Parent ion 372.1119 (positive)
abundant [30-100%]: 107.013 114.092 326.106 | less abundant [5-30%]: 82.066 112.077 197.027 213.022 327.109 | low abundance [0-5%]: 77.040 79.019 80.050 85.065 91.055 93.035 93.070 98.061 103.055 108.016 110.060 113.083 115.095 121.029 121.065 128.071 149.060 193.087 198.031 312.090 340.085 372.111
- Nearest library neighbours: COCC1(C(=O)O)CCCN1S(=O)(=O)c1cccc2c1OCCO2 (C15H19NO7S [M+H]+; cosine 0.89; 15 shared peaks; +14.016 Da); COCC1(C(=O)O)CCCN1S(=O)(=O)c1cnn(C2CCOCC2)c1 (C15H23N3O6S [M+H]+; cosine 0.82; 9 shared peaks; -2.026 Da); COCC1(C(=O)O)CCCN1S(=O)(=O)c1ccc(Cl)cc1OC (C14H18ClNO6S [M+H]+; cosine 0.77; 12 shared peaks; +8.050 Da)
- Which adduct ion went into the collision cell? [M+H]+
- From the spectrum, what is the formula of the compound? C16H21NO7S
- Formula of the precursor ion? C16H22NO7S+
- Formula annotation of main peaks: 326.106 C15H20NO5S+; 213.022 C9H9O4S+; 197.027 C9H9O3S+; 114.092 C6H12NO+; 112.077 C6H10NO+; 107.013 C6H3O2+; 91.055 C7H7+; 82.066 C5H8N+
- Diagnostic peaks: 77.040 = phenyl
- 2D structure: COCC1(C(=O)O)CCCN1S(=O)(=O)c1cccc2c1OCCCO2
- Instrument: Bruker timsTOF Pro 2
- CE: stepped 20/40/60 eV
- CCS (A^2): 170.7
